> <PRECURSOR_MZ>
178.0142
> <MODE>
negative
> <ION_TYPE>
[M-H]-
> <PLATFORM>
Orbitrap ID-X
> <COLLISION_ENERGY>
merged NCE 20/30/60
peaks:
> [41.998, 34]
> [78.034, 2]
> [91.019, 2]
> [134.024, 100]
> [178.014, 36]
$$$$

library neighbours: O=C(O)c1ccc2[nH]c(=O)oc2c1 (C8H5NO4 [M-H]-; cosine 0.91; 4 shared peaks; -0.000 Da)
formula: C8H5NO4
fragments: 134.024 C7H4NO2-, 41.998 CNO-
neutral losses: CO2 (carbon dioxide) to 134.024
smiles: O=C(O)c1cccc2[nH]c(=O)oc12
